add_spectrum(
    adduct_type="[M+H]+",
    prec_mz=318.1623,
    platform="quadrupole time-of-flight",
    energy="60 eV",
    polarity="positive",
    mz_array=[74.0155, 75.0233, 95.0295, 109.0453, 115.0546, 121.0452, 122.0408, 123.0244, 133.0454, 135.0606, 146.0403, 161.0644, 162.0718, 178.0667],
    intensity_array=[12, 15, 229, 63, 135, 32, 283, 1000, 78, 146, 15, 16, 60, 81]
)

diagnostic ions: 109.0453 = fluorobenzyl
formula: C17H20FN3O2
smiles: O=C(NCCc1coc(-c2ccc(F)cc2)n1)NC1CCCC1
name: 1-cyclopentyl-3-{2-[2-(4-fluorophenyl)-1,3-oxazol-4-yl]ethyl}urea
